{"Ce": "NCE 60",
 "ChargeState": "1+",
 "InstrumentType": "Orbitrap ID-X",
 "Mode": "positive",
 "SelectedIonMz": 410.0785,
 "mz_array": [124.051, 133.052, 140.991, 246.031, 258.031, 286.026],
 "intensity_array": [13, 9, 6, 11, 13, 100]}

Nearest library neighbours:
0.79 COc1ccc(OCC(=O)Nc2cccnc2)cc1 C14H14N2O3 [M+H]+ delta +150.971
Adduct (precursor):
[M+H]+
Which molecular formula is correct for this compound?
C22H16ClNO5
Formula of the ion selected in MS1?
C22H17ClNO5+
Label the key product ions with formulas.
286.026 C15H9ClNO3+, 258.031 C14H9ClNO2+, 246.031 C13H9ClNO2+, 133.052 C8H7NO+
Determine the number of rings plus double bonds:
15
Please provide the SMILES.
COc1ccc(OCC(=O)Nc2ccc3c(=O)c4cccc(Cl)c4oc3c2)cc1
